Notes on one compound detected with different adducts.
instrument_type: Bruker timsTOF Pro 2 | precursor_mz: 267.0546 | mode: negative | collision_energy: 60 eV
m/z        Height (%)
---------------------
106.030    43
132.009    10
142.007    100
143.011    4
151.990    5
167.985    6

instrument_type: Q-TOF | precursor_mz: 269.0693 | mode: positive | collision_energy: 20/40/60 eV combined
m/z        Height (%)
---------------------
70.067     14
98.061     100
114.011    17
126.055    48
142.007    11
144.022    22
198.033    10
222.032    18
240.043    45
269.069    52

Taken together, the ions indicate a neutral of 268.0619 from 267.0546 as [M-H]-; 268.0620 from 269.0693 as [M+H]+.
Empirical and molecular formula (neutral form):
C12H13ClN2O3
Which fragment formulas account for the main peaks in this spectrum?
from the [M+H]+ precursor, 240.043 C11H11ClNO3+, 222.032 C11H9ClNO2+, 144.022 C6H7ClNO+, 126.055 C6H8NO2+, 98.061 C5H8NO+
Please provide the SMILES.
O=C1CCC(C(=O)Nc2cc(Cl)ccc2O)CN1
